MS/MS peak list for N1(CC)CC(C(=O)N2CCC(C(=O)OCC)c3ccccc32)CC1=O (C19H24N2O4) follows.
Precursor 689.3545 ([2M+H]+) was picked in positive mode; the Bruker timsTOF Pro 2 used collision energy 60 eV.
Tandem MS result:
+++ (over 30%) at m/z 288.124 [C16H18NO4+].
++ (5 to 30%) at m/z 112.076 [C6H10NO+], 132.082 [C9H10N+], 206.118 [C12H16NO2+], 214.085 [C13H12NO2+], 260.127 [C15H18NO3+].
+ (up to 5%) at m/z 84.045 [C4H6NO+], 160.078, 345.181 [C19H25N2O4+].
